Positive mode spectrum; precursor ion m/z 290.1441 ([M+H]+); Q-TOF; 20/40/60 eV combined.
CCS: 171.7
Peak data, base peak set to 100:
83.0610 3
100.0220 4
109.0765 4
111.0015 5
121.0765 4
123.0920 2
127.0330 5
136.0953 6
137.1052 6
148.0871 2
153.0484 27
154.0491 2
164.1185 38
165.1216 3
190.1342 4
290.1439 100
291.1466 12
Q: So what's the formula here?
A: C14H19N5S
Q: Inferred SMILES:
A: CCc1nc(C)cc(N2CCN(c3nccs3)CC2)n1
